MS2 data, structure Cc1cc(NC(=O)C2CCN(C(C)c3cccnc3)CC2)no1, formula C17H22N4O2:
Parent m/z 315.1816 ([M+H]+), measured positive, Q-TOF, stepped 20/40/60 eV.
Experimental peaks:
30-100% | 106.066,108.082,315.182,208.109
5-30% | 112.077,210.124,78.036,77.040,84.082,191.083,93.058,79.056
0-5% | 82.066,94.066,99.057,80.052,163.088,217.135
CCS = 177.7
